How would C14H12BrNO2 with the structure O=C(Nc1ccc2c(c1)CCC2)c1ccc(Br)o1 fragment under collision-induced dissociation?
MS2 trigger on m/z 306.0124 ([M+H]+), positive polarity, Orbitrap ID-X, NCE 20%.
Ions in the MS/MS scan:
#;mz;Relative
1;132.0804;7
2;160.0754;9
3;172.9232;16
4;306.0125;100
